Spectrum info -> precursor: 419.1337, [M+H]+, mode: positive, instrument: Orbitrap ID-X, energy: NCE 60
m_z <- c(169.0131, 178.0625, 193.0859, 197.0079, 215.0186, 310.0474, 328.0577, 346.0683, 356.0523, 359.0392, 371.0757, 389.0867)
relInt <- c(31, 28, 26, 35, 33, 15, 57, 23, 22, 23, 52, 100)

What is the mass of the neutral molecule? 418.1264. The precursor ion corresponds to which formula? C21H23O9+. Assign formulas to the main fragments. 389.0867 C19H17O9+; 371.0757 C19H15O8+; 178.0625 C10H10O3+. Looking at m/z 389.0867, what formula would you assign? C19H17O9+. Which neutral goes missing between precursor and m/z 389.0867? C2H6. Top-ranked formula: C21H22O9. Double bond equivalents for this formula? 11. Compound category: Phenylpropanoids and polyketides / Flavonoids. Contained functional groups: phenol, methoxy, benzene ring. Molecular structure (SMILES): O(C)c1c(OC)c(OC)c2oc(-c3cc(OC)c(OC)c(OC)c3)cc(=O)c2c1O. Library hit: Gardenin A.
